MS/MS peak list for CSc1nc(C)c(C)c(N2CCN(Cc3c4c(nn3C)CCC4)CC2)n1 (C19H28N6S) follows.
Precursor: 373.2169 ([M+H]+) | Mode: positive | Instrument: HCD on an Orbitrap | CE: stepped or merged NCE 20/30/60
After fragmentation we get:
56.049	0.03 C3H6N+
67.054	0.07 C5H7+
94.065	0.04
135.091	1.00 C8H11N2+
196.090	0.04 C9H14N3S+
237.116	0.04 C11H17N4S+
317.096	0.10
373.216	0.45 C19H29N6S+
